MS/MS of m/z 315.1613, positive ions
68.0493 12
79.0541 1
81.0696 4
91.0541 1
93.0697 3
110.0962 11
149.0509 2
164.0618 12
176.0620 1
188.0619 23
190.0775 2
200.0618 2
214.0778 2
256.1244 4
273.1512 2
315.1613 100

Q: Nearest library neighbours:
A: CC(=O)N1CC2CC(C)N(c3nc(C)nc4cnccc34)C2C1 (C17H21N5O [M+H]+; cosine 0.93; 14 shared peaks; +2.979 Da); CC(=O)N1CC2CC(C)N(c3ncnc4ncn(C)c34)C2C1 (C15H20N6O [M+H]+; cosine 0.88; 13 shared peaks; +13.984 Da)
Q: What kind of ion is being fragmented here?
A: [M+H]+
Q: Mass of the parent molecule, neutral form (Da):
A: 314.1543
Q: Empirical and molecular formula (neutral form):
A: C17H19FN4O
Q: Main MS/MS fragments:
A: 188.0619 C10H7FN3+, 164.0618 C8H7FN3+, 68.0493 C4H6N+
Q: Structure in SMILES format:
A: CC(=O)N1CC2CC(C)N(c3ncnc4cc(F)ccc34)C2C1
Q: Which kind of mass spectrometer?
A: Orbitrap ID-X
Q: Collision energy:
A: NCE 15/20/45/60 merged
